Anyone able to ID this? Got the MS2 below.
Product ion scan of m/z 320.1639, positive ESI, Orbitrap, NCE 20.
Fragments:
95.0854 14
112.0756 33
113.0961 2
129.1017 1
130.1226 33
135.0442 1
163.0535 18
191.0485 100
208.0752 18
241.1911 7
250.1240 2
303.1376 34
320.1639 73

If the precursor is [M+H]+, then M = 320.1639 - 1.0073 = 319.1566 Da.
We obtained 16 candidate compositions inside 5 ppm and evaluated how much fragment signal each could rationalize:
C13H25N3O4S +0.1 ppm, 99%
C11H19F2N7O2 -0.6 ppm, 97%
C21H21NO2 -1.9 ppm, 89%
Fragment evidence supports C13H25N3O4S and C11H19F2N7O2 equally; accepted formula C13H25N3O4S at +0.1 ppm with RDBE 3.
What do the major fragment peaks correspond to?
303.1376 C13H23N2O4S+, loss of ammonia (H3N)
208.0752 C6H14N3O3S+, loss of C7H12O
191.0485 C6H11N2O3S+, loss of C7H15NO
130.1226 C7H16NO+, loss of C6H10N2O3S
112.0756 C6H10NO+, loss of C7H16N2O3S
Correct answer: NS(=O)(=O)N1CCC(C(=O)NC2CCC(CO)CC2)CC1 with formula C13H25N3O4S
